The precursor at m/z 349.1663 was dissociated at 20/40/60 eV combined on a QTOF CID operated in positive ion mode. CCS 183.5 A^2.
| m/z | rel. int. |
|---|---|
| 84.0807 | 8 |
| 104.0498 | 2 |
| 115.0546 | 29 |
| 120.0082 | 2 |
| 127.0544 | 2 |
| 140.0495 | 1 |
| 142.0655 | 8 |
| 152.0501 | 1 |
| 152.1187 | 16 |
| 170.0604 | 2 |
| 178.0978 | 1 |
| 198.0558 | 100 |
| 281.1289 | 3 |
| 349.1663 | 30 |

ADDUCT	[M+H]+
NEUTRAL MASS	348.1586
PRECURSOR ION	C20H21N4O2+
FRAGMENTS	281.1289 C17H17N2O2+, 198.0558 C12H8NO2+, 152.1187 C8H14N3+, 142.0655 C10H8N+, 84.0807 C5H10N+
DIAGNOSTIC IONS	84.0807 = tetrahydropyridinium (piperidine type)
FORMULA	C20H20N4O2
RDBE	13
GROUPS	amide, benzene ring, pyridine, piperidine, pyrazole
SMILES	O=C(c1ccc(-c2ccccc2)[nH]c1=O)N1CCCC(n2cccn2)C1
NAME	6-phenyl-3-[3-(1H-pyrazol-1-yl)piperidine-1-carbonyl]-1,2-dihydropyridin-2-one
